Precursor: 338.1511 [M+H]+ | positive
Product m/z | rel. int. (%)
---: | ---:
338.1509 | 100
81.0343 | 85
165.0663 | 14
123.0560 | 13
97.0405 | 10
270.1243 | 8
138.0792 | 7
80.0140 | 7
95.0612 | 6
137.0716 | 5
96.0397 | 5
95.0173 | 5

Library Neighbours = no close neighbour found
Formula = C19H19N3O3
Fragments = 270.1243 C15H16N3O2+; 165.0663 C8H9N2O2+; 138.0792 C7H10N2O+; 123.0560 C6H7N2O+; 97.0405 C4H5N2O+; 95.0612 C5H7N2+; 81.0343 C5H5O+; 80.0140 C4H2NO+
Rdbe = 12
Smiles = CCCn1nc(C(=O)N(Cc2ccco2)c2ccccc2)ccc1=O
Instrument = Bruker timsTOF Pro 2
Collision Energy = 20/40/60 eV combined
Ccs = 180.7
